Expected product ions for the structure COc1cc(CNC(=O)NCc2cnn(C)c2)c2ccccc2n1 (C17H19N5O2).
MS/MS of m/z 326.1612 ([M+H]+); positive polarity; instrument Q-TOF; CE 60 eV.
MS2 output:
95.0606 82 C5H7N2+
128.0501 87 C9H6N+
130.0660 33 C9H8N+
140.0502 100 C10H6N+
155.0613 81 C10H7N2+
160.0760 25 C10H10NO+
172.0639 43
173.0846 34
183.0562 54 C11H7N2O+
187.0874 41 C11H11N2O+
215.0821 30 C12H11N2O2+
Collision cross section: 175.1
